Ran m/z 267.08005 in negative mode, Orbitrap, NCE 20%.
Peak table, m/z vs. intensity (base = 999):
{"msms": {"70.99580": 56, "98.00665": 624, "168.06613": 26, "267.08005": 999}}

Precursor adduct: [M-H]-
Best-fit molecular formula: C12H16N2O3S
List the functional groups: carboxylic acid; amide; thiazole
2D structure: Cc1ncsc1C(=O)NC1(C(=O)O)CCCCC1
